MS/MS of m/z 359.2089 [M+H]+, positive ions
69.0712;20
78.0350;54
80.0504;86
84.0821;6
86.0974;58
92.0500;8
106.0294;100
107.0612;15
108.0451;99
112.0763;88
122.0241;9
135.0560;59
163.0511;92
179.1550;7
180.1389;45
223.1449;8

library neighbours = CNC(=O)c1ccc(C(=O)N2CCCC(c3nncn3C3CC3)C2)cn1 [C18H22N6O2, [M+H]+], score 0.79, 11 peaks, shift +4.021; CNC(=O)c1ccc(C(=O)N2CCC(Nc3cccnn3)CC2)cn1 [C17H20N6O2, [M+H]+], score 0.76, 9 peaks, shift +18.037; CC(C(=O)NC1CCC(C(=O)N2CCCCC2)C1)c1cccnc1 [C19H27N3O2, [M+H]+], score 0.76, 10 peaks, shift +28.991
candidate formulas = C19H26N4O3 (+3.2 ppm), C15H30F3N2O2P (+5.4 ppm), C12H23FN10O2 (+7.5 ppm), C12H31FN6OS2 (+8.8 ppm); 44 CHNOPSFCl formulas within 10 ppm
formula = C19H26N4O3
smiles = CNC(=O)c1ccc(C(=O)NC2CCC(C(=O)N3CCCCC3)C2)cn1
name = N2-methyl-N5-[(1S,3R)-3-(piperidine-1-carbonyl)cyclopentyl]pyridine-2,5-dicarboxamide
instrument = Bruker timsTOF Pro 2
collision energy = 60 eV
ccs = 194.8
